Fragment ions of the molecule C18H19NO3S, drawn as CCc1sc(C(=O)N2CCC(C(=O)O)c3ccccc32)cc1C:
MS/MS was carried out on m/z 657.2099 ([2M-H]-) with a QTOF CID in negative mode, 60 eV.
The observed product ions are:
113.0415 (2), 125.0428 (31), 128.0502 (7), 130.0665 (20), 155.0528 (3), 158.0612 (65), 250.1197 (3), 284.1125 (100)
CCS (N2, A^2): 245.7
